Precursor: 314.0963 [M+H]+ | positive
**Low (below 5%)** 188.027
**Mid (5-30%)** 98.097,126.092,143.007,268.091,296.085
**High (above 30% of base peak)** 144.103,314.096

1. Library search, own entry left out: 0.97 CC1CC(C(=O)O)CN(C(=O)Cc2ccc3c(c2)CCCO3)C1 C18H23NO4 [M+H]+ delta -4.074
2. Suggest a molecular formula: C15H17ClFNO3
3. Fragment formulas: 296.085 C15H16ClFNO2+; 144.103 C7H14NO2+; 143.007 C7H5ClF+; 126.092 C7H12NO+; 98.097 C6H12N+
4. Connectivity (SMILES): CC1CCC(C(=O)O)CN1C(=O)Cc1c(F)cccc1Cl
5. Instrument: Bruker timsTOF Pro 2
6. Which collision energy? 20 eV
